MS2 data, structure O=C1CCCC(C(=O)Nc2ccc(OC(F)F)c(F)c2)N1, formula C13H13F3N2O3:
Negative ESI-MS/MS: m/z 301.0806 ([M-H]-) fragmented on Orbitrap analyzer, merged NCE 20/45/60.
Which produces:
mass = [41.9981,96.0452,108.0250,125.0278,136.0199,152.0148,156.0263,176.0325,301.0806]
rel_int = [48,72,21,320,54,174,131,250,999]
